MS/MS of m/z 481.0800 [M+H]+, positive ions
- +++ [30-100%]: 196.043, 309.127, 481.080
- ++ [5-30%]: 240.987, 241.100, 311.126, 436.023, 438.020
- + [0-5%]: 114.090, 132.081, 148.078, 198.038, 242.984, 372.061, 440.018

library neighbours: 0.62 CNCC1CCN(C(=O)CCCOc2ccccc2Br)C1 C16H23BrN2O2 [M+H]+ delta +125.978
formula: C21H25BrN2O4S
fragments: 436.023 C19H19BrNO4S+; 309.127 C15H21N2O3S+; 196.043 C9H10NO2S+
smiles: CN(C)S(=O)(=O)c1ccc2c(c1)CCCN2C(=O)CCCOc1ccc(Br)cc1
instrument: Bruker timsTOF Pro 2
collision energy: 20 eV
ccs: 217.1
